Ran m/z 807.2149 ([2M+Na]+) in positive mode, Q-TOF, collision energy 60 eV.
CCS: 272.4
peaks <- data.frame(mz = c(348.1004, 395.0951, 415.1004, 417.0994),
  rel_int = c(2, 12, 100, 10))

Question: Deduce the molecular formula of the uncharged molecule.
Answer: C18H18F2N4O2S
